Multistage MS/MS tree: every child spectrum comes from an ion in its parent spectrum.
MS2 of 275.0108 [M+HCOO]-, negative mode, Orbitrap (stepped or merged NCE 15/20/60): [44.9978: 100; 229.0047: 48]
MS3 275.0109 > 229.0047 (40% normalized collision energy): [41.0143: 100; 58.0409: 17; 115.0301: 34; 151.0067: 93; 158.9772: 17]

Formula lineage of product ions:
C9H9Cl2N4O2- -(CH2O2)-> C8H7Cl2N4-
1. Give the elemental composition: C8H8Cl2N4
2. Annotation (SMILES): NC(N)=NN=Cc1cccc(Cl)c1Cl
